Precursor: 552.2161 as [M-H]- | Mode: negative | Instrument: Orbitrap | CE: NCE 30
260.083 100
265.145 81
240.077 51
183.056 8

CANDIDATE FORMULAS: C26H33F2N3O8 (-0.4 ppm), C30H28FN7O3 (-0.7 ppm), C24H35N5O8S (+5.0 ppm), C19H36N7O10P (-5.0 ppm); 205 CHNOPSFCl formulas within 5 ppm
FORMULA: C30H28FN7O3
CLASS: Organic oxygen compounds > Organooxygen compounds > Ethers
SMILES: CNC(=O)c1cc(Oc2ccc(NC(=O)Nc3cc(C(C)(C)C)nn3-c3ccc4ncccc4c3)c(F)c2)ccn1
NAME: Rebastinib
